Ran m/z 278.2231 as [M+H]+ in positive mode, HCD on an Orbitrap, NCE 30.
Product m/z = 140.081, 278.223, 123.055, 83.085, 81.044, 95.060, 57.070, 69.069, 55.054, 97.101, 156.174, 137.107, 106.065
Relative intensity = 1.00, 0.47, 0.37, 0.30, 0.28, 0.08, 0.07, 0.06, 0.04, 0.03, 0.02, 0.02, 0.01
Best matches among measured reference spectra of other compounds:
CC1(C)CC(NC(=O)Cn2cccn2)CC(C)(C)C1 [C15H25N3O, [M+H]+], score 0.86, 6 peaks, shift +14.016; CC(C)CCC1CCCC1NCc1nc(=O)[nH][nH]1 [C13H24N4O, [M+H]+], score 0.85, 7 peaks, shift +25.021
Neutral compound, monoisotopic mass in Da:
277.2154
Which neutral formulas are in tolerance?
C16H27N3O (+1.5 ppm), C13H28FN3O2 (-2.6 ppm), C14H32NO2P (-4.5 ppm)
What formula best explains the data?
C16H27N3O
Exercise: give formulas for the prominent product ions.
140.081 C6H10N3O+; 123.055 C6H7N2O+; 95.060 C5H7N2+; 83.085 C6H11+; 81.044 C4H5N2+
Compound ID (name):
3-(1H-PYRAZOL-4-YL)-N-(3,3,5,5-TETRAMETHYLCYCLOHEXYL)PROPANAMIDE
Identify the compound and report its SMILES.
C(Cc1cn[nH]c1)C(=O)NC1CC(C)(C)CC(C)(C)C1
